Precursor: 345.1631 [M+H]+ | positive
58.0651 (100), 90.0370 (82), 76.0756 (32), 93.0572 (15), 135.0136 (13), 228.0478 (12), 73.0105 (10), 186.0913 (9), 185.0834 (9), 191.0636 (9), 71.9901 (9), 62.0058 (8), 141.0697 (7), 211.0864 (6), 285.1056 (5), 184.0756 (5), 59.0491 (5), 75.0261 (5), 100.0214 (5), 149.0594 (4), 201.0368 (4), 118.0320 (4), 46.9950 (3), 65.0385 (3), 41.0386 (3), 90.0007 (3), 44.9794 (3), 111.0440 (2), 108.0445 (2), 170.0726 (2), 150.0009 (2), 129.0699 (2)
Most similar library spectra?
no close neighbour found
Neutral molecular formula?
C19H24N2O2S
Determine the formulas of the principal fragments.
90.0370 C3H8NS+, 76.0756 C3H10NO+, 58.0651 C3H8N+
Calculate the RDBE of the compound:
9
Structure, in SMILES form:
CC(C)OCCCNC(=S)Nc1ccc(Oc2ccccc2)cc1
MS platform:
Orbitrap ID-X
Energy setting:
NCE 60%
